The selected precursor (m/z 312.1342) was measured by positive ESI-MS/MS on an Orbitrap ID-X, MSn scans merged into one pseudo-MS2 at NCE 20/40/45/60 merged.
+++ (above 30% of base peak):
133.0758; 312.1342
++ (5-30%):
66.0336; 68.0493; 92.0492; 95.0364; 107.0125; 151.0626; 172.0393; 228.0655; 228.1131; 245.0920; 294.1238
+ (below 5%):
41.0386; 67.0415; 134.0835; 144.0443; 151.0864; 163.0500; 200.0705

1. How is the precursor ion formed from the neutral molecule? [M+H]+
2. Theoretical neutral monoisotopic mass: 311.1270
3. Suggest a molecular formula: C17H17N3O3
4. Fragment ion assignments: 294.1238 C17H16N3O2+; 133.0758 C8H9N2+; 92.0492 C6H6N+
5. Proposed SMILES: Cc1cc(C(=O)Nc2ccc3c(c2)OCCO3)nc(C2CC2)n1
